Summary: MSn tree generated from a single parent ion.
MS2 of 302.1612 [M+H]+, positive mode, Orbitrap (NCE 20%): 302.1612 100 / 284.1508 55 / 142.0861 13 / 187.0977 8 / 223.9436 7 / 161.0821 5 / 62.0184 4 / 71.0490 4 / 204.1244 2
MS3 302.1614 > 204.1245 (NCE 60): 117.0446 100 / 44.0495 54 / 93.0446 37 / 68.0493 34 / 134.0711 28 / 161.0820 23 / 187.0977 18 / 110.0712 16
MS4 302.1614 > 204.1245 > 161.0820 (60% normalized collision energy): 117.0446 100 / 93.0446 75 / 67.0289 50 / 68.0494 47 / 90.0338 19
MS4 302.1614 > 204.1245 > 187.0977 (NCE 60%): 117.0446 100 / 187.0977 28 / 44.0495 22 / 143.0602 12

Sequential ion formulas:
C15H20N5O2+ -(C5H6O2)-> C10H14N5+ -(C2H5N)-> C8H9N4+
C15H20N5O2+ -(C5H6O2)-> C10H14N5+ -(H3N)-> C10H11N4+
Composition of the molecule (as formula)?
C15H19N5O2
Report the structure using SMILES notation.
O=C(NCCNc1cc(-n2cccc2)ncn1)C1CCCO1
